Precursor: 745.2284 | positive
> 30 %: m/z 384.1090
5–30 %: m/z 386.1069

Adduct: [2M+Na]+
Monoisotopic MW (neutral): 361.1193
What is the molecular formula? C18H20ClN3O3
Instrument: Bruker timsTOF Pro 2
Which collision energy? 40 eV
CCS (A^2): 283.8
